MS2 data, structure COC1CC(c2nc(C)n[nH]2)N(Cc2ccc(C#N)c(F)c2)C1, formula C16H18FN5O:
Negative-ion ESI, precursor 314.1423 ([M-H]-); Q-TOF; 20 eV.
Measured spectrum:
{picco 314.1418 int. 100 C16H17FN5O-, picco 282.1164 int. 22 C15H13FN5-, picco 262.1108 int. 4, picco 255.1053 int. 9 C14H12FN4-, picco 187.0673 int. 3 C11H8FN2-, picco 185.0519 int. 26 C11H6FN2-, picco 149.0523 int. 8 C8H6FN2-, picco 134.0717 int. 10 C7H8N3-, picco 132.0564 int. 14 C7H6N3-, picco 120.0252 int. 13 C7H3FN-, picco 95.0483 int. 4 C6H7O-}
CCS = 187.7
